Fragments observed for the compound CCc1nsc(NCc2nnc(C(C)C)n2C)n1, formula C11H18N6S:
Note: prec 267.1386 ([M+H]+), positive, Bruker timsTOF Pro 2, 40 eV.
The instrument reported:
strong [above 30% of base peak]	84.081, 126.104 [C6H12N3+], 138.103 [C7H12N3+], 142.044 [C5H8N3S+]
medium [5-30%]	87.001 [C2H3N2S+], 94.066, 95.073, 111.080 [C5H9N3+]
